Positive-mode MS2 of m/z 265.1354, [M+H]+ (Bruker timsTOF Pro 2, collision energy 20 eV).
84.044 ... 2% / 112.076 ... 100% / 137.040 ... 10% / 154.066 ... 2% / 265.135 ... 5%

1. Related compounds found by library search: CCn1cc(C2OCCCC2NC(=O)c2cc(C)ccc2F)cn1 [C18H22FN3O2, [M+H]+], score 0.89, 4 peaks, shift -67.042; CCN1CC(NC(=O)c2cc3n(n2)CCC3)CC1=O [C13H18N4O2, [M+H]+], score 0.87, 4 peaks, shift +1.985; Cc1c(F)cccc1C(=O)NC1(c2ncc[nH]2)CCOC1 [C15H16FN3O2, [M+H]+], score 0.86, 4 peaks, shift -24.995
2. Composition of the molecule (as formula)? C14H17FN2O2
3. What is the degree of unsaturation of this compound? 7
4. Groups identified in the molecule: amide, lactam, benzene ring, aryl fluoride
5. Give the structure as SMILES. CCN1CC(NC(=O)c2ccc(C)c(F)c2)CC1=O
